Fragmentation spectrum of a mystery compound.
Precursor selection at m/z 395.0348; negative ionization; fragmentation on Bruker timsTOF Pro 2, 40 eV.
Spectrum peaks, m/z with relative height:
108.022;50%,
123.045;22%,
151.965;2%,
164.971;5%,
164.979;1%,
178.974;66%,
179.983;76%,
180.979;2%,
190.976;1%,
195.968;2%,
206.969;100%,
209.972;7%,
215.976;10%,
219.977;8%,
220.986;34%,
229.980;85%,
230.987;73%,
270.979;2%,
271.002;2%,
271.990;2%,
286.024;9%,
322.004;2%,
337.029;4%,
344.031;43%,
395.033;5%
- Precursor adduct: [M-H]-
- Formula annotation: C17H14F2N2O3S2
- Structural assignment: COc1ccccc1OCC(=O)Nc1nc2ccc(SC(F)F)cc2s1
- Can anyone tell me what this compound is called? N-{6-[(difluoromethyl)sulfanyl]-1,3-benzothiazol-2-yl}-2-(2-methoxyphenoxy)acetamide
